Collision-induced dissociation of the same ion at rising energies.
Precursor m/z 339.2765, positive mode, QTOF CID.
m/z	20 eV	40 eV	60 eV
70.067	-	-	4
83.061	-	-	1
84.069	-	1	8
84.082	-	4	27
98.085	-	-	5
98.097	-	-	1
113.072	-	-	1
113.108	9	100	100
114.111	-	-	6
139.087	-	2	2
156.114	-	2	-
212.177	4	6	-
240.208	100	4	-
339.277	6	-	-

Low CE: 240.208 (C13H26N3O+) most intense. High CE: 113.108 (C6H13N2+) most intense.
ADDUCT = [M+H]+
FRAGMENTS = 240.208 C13H26N3O+, 113.108 C6H13N2+, 84.082 C5H10N+
FORMULA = C18H34N4O2
SMILES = CC(C(=O)N1CCCCCC1)N1CCN(C(=O)NC(C)(C)C)CC1
